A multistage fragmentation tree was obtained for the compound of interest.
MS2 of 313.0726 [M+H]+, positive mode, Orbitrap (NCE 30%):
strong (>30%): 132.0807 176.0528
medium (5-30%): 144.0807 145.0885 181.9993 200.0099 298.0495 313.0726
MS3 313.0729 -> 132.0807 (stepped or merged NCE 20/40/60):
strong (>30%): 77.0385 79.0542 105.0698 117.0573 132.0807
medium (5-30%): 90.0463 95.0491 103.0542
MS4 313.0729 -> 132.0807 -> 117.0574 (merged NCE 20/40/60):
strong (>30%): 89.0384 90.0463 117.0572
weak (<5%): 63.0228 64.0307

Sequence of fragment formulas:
C13H12F3N4S+ -(C4H2F3N3S)-> C9H10N+ -(CH3)-> C8H7N+
Question: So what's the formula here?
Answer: C13H11F3N4S
Question: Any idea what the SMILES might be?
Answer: Cc1ccc(C2=Nn3c(nnc3C(F)(F)F)SC2)c(C)c1
